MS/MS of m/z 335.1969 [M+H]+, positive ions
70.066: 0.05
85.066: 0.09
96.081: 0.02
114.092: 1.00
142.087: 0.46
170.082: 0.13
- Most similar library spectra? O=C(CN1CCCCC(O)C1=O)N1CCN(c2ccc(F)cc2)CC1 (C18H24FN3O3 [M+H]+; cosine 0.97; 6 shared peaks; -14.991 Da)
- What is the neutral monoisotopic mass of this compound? 334.1893
- Formulas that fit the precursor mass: C18H32ClFS (-0.3 ppm), C18H26N2O4 (+1.1 ppm), C11H23FN8O3 (+5.7 ppm), C16H25F3N2O2 (+8.4 ppm); 28 CHNOPSFCl formulas within 10 ppm
- Formula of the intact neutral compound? C18H26N2O4
- Write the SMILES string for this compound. C1CCN(CC(=O)NCCc2cccc(OCC)c2)C(=O)C(O)C1
- Annotated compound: N-[2-(3-ethoxyphenyl)ethyl]-2-(3-hydroxy-2-oxoazepan-1-yl)acetamide
- Which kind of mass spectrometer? Bruker timsTOF Pro 2
- Which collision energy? 40 eV
- Collision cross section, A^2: 173.6
